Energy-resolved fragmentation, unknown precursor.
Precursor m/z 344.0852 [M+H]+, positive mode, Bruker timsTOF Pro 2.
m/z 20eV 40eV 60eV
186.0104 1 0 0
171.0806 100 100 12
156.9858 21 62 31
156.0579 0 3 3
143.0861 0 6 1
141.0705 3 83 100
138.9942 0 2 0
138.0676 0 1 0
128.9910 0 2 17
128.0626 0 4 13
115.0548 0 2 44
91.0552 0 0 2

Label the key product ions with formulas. 171.0806 C12H11O+, 156.9858 C7H3ClFO+, 128.9910 C6H3ClF+, 128.0626 C10H8+
Q: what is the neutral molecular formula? C19H15ClFNO2
Structural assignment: COc1ccc2ccccc2c1CNC(=O)c1ccc(F)cc1Cl
